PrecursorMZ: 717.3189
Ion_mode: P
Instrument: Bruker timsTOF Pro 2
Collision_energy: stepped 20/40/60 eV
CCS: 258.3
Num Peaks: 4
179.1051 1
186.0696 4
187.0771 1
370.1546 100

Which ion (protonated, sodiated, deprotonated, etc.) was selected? [2M+Na]+
Neutral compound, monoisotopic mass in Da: 347.1645
What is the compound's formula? C18H22FN3O3
Parent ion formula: C36H44F2N6NaO6+
What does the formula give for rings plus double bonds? 9
